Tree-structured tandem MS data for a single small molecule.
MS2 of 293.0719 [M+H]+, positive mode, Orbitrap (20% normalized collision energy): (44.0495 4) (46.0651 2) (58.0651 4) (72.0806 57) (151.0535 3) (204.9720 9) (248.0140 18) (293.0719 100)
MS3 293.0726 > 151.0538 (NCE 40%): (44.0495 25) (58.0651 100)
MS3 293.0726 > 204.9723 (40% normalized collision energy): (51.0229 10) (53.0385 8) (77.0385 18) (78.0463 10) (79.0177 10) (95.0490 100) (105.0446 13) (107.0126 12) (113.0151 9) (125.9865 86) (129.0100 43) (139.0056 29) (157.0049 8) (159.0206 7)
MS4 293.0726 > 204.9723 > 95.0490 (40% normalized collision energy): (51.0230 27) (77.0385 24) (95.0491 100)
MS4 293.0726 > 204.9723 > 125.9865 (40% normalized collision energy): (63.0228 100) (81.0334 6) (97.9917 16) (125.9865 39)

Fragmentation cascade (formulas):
C11H18ClN2O3S+ -(C7H7ClO)-> C4H11N2O2S+
C11H18ClN2O3S+ -(C4H12N2)-> C7H6ClO3S+ -(CH3O2S)-> C6H3ClO+
- Elemental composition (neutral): C11H17ClN2O3S
- Suggested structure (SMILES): c1(Cl)cc(S(=O)(=O)NCCNCC)ccc1OC
